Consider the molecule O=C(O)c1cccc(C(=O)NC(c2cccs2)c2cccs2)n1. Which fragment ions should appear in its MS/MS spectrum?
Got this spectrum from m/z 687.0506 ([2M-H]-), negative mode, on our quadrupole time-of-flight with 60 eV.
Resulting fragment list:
(107.9917,3) C5H2NS-,(110.0071,8) C5H4NS-,(188.0181,2),(190.0330,8),(215.0289,3) C11H7N2OS-,(219.9903,7) C10H6NOS2-,(256.0265,4),(265.0448,2),(299.0325,100) C15H11N2OS2-
CCS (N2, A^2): 242.7
